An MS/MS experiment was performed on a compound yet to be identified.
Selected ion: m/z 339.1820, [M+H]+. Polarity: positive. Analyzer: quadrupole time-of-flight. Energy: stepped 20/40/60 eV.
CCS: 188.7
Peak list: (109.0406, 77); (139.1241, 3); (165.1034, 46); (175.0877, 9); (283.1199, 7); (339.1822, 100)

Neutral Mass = 338.1743
Precursor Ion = C19H23N4O2+
Fragments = 283.1199 C15H15N4O2+; 175.0877 C10H11N2O+; 165.1034 C9H13N2O+; 139.1241 C8H15N2+; 109.0406 C5H5N2O+
Neutral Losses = C4H8 (butene) to 283.1199
Formula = C19H22N4O2
Rdbe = 11
Groups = amide; benzene ring; pyrazole
Smiles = Cc1c(NC(=O)c2cnn(CC(C)C)c2C)cccc1-c1ncco1
